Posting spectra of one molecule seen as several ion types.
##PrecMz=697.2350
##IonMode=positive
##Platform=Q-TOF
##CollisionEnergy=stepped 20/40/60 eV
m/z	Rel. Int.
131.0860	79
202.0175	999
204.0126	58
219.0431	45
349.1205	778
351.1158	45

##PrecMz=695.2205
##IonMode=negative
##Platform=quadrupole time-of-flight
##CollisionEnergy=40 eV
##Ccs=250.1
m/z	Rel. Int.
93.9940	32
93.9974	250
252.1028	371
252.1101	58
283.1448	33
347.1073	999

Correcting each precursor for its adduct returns 348.1139 from 697.2350 as [2M+H]+; 348.1139 from 695.2205 as [2M-H]-.
1. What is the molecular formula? C17H20N2O4S
2. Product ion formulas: from the [2M+H]+ precursor, 219.0431 C7H11N2O4S+, 202.0175 C7H8NO4S+, 131.0860 C10H11+
3. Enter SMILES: CNS(=O)(=O)c1cc(C(=O)NCC2(c3ccccc3)CC2)c(C)o1
4. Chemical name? 2-methyl-5-(methylsulfamoyl)-N-[(1-phenylcyclopropyl)methyl]furan-3-carboxamide
